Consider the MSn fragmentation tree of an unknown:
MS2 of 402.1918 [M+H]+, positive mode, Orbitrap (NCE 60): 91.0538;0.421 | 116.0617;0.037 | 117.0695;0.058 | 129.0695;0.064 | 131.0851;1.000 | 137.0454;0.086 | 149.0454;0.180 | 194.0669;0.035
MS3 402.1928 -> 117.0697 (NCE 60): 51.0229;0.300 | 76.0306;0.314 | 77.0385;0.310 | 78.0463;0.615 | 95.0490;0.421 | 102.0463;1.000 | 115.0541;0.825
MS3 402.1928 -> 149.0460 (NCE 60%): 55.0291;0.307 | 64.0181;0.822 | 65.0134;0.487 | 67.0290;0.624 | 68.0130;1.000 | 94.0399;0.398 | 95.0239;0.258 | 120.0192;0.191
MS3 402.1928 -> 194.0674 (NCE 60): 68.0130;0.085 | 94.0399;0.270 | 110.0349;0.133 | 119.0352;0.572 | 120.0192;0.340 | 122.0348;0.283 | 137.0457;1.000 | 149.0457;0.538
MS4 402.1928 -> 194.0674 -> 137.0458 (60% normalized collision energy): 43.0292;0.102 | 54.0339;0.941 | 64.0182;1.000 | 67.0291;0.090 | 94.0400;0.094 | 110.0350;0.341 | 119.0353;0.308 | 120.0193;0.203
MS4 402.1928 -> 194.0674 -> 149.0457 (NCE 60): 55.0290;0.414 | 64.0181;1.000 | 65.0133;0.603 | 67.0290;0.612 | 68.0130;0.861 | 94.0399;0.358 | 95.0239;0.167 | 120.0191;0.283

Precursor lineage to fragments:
C23H24N5O2+ -(C14H15N5O2)-> C9H9+
C23H24N5O2+ -(C17H19NO)-> C6H5N4O+
C23H24N5O2+ -(C16H16)-> C7H8N5O2+ -(C2H3NO)-> C5H5N4O+
C23H24N5O2+ -(C16H16)-> C7H8N5O2+ -(CH3NO)-> C6H5N4O+
Formula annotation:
C23H23N5O2
Elucidated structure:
O=C(Cn1ncc2c(=O)[nH]cnc21)NC(CCCc1ccccc1)c1ccccc1
